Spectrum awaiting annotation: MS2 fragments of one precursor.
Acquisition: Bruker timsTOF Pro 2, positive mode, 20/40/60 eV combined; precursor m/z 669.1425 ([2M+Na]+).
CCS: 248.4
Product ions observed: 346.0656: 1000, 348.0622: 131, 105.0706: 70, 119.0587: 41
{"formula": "C14H17N3O2S2", "smiles": "O=S(=O)(Cc1cccc(C)c1)c1nnc(N2CCCC2)s1", "name": "2-[(3-methylphenyl)methanesulfonyl]-5-(pyrrolidin-1-yl)-1,3,4-thiadiazole"}
